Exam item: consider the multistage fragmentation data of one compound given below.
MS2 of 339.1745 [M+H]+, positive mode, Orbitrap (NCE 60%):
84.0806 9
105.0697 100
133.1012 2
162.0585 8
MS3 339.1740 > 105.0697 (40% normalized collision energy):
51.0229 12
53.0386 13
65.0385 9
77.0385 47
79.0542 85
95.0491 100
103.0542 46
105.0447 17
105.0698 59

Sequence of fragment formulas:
C17H27N2O3S+ -(C9H18N2O3S)-> C8H9+
{"formula": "C17H26N2O3S", "smiles": "CCC(NC(=O)C1CCCN(S(C)(=O)=O)C1)c1ccc(C)cc1"}
